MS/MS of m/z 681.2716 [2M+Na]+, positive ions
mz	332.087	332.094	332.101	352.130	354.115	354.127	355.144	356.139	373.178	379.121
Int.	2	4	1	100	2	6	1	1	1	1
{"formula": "C14H23N3O4S", "fragments": "352.130 C14H23N3NaO4S+", "instrument": "Bruker timsTOF Pro 2", "collision_energy": "40 eV", "ccs": "255.4"}
